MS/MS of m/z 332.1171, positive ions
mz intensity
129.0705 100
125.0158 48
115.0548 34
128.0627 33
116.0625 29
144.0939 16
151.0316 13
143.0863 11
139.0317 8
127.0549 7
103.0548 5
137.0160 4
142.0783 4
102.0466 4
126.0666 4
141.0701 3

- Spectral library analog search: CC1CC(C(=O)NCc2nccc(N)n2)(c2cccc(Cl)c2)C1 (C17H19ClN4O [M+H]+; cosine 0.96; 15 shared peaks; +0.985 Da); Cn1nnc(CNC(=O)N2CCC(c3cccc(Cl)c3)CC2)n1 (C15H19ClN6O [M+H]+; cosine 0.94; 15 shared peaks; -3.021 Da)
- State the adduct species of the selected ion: [M+H]+
- What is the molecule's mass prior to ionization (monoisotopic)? 331.1088
- Formula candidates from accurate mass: C13H11F2N9 (-2.2 ppm), C17H18ClN3O2 (+3.2 ppm), C12H15F6N3O (-6.4 ppm); 57 CHNOPSFCl formulas within 10 ppm
- Proposed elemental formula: C17H18ClN3O2
- Ion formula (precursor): C17H19ClN3O2+
- Interpreted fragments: 129.0705 C10H9+, 128.0627 C10H8+, 125.0158 C7H6Cl+, 116.0625 C9H8+, 115.0548 C9H7+
- What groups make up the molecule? amide, benzene ring, aryl chloride
- Proposed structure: CC1CC(C(=O)Nc2nccn(C)c2=O)(c2cccc(Cl)c2)C1
- Which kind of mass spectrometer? Bruker timsTOF Pro 2
- Energy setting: 60 eV
- Collision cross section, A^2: 180.0
